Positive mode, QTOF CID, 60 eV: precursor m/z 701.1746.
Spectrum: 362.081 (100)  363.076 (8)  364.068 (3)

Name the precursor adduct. [2M+Na]+. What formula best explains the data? C14H17F4NO2S. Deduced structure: Cc1ccc(F)c(S(=O)(=O)NC2CCCCC2C(F)(F)F)c1.
